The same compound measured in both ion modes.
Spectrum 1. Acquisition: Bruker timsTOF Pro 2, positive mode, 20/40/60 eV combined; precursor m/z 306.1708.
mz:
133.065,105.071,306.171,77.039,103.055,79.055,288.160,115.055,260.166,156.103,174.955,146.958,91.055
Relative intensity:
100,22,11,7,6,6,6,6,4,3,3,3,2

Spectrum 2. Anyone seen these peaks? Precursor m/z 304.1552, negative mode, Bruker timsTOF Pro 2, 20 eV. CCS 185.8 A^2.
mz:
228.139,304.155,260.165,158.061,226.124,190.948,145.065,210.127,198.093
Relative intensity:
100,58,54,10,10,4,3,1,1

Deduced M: 305.1635 from 306.1708 as [M+H]+; 305.1625 from 304.1552 as [M-H]-.
Formula	C17H23NO4
Fragments	from the [M+H]+ precursor, 133.065 C9H9O+; 105.071 C8H9+; 103.055 C8H7+; 79.055 C6H7+; 77.039 C6H5+
Smiles	CCc1ccccc1C(=O)N1CCCC(COC)(C(=O)O)C1
